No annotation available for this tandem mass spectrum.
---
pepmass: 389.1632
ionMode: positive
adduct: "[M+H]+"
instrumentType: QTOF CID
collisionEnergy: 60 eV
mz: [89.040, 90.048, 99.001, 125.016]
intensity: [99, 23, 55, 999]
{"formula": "C21H25ClN2O3", "smiles": "CCN(CC1CCOCC1)C(=O)c1ccc(=O)n(Cc2ccccc2Cl)c1"}
